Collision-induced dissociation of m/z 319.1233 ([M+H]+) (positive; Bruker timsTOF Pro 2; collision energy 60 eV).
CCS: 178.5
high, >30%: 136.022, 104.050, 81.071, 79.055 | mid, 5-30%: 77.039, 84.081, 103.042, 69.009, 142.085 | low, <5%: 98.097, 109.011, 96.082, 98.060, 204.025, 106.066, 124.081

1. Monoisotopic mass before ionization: 318.1150
2. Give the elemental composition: C15H18N4O2S
3. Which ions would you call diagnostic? 84.081 = tetrahydropyridinium (piperidine type); 77.039 = phenyl
4. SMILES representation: c1cccc(-c2nsc(NC(=O)N3CCC(CO)CC3)n2)c1
5. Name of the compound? 4-(hydroxymethyl)-N-(3-phenyl-1,2,4-thiadiazol-5-yl)piperidine-1-carboxamide
